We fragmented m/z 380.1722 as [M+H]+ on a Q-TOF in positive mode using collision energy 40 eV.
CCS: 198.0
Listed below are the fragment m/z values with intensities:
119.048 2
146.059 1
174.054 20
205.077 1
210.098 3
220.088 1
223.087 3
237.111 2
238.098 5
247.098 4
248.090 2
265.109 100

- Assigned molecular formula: C20H21N5O3
- What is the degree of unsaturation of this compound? 13
- Give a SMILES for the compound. O=C(NC(Cc1ccccc1)C(=O)N1CCOCC1)c1ccc2nncn2c1
